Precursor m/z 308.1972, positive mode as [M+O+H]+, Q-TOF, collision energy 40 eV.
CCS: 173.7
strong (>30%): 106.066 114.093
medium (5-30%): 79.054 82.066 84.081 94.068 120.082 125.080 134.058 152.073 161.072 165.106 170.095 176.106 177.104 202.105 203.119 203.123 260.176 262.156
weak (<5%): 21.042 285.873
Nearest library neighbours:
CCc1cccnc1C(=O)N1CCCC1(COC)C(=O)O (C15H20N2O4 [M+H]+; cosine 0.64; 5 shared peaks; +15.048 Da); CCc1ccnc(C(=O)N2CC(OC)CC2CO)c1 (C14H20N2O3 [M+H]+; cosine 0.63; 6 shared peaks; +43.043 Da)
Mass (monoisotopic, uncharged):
291.1947
Candidate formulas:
C16H25N3O2 (+1.1 ppm), C9H25N9S (-1.2 ppm), C14H30NO3P (-4.5 ppm), C15H30ClNO2 (-5.1 ppm), C14H24F3N3 (+9.5 ppm); 8 CHNOPSFCl formulas within 10 ppm
What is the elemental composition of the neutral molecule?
C16H25N3O2
Write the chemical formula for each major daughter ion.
262.156 C14H20N3O2+, 177.104 C10H13N2O+, 152.073 C8H10NO2+, 114.093 C6H12NO+, 106.066 C7H8N+
Which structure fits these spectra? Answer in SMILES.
CCc1ccnc(C(=O)N(C)CC2CC(OC)CN2C)c1
